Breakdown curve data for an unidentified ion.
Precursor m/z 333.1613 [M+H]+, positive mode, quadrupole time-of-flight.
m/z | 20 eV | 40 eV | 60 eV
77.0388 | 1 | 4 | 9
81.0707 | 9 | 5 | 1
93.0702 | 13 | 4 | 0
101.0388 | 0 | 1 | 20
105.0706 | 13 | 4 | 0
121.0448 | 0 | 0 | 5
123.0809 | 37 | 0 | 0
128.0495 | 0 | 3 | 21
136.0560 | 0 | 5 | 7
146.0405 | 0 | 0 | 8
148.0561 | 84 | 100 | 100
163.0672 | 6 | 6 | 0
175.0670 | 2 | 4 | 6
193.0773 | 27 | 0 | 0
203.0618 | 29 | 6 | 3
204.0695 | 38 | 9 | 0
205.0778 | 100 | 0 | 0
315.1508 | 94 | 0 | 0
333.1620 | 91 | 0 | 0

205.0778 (C11H10FN2O+) is most intense at low collision energy but is overtaken by 148.0561 (C9H7FN+) at high collision energy.
{"fragments": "315.1508 C18H20FN2O2+; 205.0778 C11H10FN2O+; 204.0695 C11H9FN2O+; 203.0618 C11H8FN2O+; 193.0773 C10H10FN2O+; 148.0561 C9H7FN+; 128.0495 C9H6N+; 123.0809 C8H11O+", "formula": "C18H21FN2O3", "smiles": "O=C(Cn1ccc2ccc(F)cc21)NC1CC(O)C12CCOCC2"}
